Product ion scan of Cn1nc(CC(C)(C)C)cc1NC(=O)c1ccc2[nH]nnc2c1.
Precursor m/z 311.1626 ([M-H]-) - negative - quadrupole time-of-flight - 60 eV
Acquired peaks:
88.019 17
89.026 22
90.034 71
117.034 100
118.041 95 C6H4N3-
151.112 19
171.031 49
239.069 14 C11H7N6O-
Ion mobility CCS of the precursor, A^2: 189.3
